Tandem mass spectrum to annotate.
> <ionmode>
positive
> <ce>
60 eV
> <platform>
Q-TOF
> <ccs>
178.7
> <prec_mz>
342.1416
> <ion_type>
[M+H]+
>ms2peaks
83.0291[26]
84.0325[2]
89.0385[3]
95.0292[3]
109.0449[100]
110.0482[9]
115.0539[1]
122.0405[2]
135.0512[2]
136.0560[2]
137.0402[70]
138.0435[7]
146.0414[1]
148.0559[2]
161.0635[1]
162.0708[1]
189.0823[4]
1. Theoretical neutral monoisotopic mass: 341.1340
2. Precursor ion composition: C19H18F2N3O+
3. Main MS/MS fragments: 189.0823 C11H10FN2+; 137.0402 C8H6FO+; 109.0449 C7H6F+
4. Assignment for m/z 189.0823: C11H10FN2+
5. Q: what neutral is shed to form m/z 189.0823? C8H8FNO
6. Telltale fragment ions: 109.0449 = fluorobenzyl
7. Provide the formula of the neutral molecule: C19H17F2N3O
8. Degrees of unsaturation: 12
9. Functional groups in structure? amide; benzene ring; pyrazole; aryl fluoride
10. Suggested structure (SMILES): Cc1cccc(C(=O)NCCc2ccn(-c3ccc(F)cc3)n2)c1F
11. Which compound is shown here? 2-fluoro-N-{2-[1-(4-fluorophenyl)-1H-pyrazol-3-yl]ethyl}-3-methylbenzamide
